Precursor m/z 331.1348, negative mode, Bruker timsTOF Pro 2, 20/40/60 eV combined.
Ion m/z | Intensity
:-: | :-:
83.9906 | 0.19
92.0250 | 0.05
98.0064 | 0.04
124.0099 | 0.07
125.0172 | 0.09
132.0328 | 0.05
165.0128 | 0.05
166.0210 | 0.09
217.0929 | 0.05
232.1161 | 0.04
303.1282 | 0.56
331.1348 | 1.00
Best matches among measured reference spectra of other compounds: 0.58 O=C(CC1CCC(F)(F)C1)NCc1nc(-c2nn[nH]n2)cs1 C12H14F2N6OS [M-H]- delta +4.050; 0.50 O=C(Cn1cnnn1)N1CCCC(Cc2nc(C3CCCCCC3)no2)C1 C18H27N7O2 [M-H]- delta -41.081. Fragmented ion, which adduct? [M-H]-. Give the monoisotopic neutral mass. 332.1419. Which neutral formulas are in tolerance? C15H20N6OS (+0.4 ppm), C14H21F5O3 (+3.0 ppm), C9H22F2N6O3S (-6.4 ppm); 56 CHNOPSFCl formulas within 10 ppm. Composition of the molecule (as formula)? C15H20N6OS. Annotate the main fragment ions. 166.0210 C5H4N5S-; 125.0172 C5H5N2S-; 83.9906 C3H2NS-. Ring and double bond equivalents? 9. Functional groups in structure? amide; thiazole. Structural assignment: c1(-c2csc(CNC(=O)C3C(C=C(C)C)C3(C)C)n2)nn[nH]n1.
